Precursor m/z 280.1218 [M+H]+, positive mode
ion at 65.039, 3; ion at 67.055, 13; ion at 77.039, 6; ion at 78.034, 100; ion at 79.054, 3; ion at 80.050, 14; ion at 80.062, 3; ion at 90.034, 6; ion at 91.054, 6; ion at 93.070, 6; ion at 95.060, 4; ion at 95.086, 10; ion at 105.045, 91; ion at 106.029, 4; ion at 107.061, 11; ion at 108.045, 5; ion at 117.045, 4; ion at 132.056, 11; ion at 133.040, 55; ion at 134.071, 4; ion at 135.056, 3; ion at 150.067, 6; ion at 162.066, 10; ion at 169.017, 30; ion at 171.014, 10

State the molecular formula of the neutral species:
C14H18ClN3O
Which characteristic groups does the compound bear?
urea, pyridine, aryl chloride
Can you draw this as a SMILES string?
Cc1c(Cl)cncc1NC(=O)N1CC2CCCCC21
Instrument:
Bruker timsTOF Pro 2
Energy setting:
60 eV
CCS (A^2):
168.1
